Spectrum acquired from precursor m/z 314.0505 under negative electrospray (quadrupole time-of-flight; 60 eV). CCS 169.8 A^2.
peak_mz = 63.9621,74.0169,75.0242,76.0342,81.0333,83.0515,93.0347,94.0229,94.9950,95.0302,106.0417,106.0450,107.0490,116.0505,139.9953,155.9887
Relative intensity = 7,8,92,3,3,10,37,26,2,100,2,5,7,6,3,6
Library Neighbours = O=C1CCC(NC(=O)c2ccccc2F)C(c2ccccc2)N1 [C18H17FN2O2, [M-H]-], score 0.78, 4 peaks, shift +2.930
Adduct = [M-H]-
Formula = C13H14FNO5S
Groups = carboxylic acid; alcohol; sulfonamide; benzene ring; aryl fluoride
Smiles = O=C(O)c1ccc(S(=O)(=O)N2CC(O)(C3CC3)C2)c(F)c1
Name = 4-[(3-cyclopropyl-3-hydroxyazetidin-1-yl)sulfonyl]-3-fluorobenzoic acid
